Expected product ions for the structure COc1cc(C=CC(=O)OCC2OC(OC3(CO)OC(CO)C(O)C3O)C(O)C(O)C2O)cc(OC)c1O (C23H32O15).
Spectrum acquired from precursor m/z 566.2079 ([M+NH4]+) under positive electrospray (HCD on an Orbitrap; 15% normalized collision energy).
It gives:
+++ > 30 %: m/z 207.0654 [C11H11O4+]
++ 5–30 %: m/z 387.1290 [C17H23O10+] 369.1184 [C17H21O9+]
+ ≤ 5 %: m/z 225.0760 [C11H13O5+] 351.1080 [C17H19O8+]
